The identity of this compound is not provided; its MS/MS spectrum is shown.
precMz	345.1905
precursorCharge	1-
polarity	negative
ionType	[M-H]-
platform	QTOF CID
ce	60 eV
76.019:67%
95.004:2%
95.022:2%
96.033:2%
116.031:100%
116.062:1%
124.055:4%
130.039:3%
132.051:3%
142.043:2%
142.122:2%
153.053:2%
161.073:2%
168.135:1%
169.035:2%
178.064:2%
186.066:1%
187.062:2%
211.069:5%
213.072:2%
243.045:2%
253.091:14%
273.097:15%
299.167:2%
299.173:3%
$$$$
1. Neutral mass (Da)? 346.1980
2. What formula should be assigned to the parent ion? C16H24F3N4O-
3. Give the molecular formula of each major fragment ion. 273.097 C11H12F3N4O-; 253.091 C11H11F2N4O-
4. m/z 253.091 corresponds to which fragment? C11H11F2N4O-
5. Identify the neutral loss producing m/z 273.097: C5H12
6. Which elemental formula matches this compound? C16H25F3N4O
7. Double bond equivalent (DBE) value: 5
8. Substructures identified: amide; trifluoromethyl
9. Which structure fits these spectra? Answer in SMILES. CCCC(CCC)C(=O)NCc1nnc2n1CCC(C(F)(F)F)C2
